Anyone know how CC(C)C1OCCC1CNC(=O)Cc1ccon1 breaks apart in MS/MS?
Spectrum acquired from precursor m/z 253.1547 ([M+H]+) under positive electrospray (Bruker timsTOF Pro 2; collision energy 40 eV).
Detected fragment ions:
(65.038,0.04) <C5H5+> / (67.054,0.33) <C5H7+> / (71.049,0.04) <C4H7O+> / (79.054,0.11) <C6H7+> / (81.070,0.32) <C6H9+> / (82.029,0.49) <C4H4NO+> / (83.086,0.12) <C6H11+> / (107.086,0.06) <C8H11+> / (109.101,0.32) <C8H13+> / (110.024,1.00) <C5H4NO2+> / (126.128,0.35) <C8H16N+> / (127.051,0.03) <C5H7N2O2+>
Collision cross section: 156.6
